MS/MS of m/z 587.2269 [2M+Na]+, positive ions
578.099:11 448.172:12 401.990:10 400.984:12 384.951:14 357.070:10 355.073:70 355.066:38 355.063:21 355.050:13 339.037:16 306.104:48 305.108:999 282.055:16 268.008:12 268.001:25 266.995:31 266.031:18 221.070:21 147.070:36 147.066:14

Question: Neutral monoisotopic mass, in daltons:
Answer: 282.1191
Question: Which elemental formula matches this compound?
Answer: C11H17F3N2O3
Question: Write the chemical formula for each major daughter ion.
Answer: 147.070 C4H10F2N2Na+
Question: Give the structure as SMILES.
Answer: CN(CC(F)(F)F)C(=O)CN1CCCCC(O)C1=O
Question: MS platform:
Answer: Bruker timsTOF Pro 2
Question: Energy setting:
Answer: stepped 20/40/60 eV
Question: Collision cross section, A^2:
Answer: 221.7
